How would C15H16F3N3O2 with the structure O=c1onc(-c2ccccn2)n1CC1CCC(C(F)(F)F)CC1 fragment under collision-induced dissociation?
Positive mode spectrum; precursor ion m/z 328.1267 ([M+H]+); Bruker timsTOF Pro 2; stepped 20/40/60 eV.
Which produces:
S (30-100%): 78.034 [C5H4N+], 120.056, 164.046 [C7H6N3O2+], 328.127 [C15H17F3N3O2+]
M (5-30%): 97.045, 125.077, 145.083 [C8H11F2+]
W (0-5%): 79.055 [C6H7+], 103.035 [C5H5F2+], 105.070, 109.046, 123.061
CCS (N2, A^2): 171.4
